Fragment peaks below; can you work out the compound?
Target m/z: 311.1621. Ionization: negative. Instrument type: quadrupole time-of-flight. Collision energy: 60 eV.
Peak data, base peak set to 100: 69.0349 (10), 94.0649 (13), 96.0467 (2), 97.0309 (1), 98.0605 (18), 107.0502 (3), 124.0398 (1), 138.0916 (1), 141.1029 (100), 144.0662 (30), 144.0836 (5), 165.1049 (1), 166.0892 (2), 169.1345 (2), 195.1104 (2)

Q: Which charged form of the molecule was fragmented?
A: [M-H]-
Q: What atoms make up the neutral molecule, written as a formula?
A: C15H24N2O5
Q: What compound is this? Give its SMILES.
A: CC(=O)NC(C(=O)N1CCC(O)(C(=O)O)CC1)C1CCCC1
Q: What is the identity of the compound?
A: 1-(2-cyclopentyl-2-acetamidoacetyl)-4-hydroxypiperidine-4-carboxylic acid
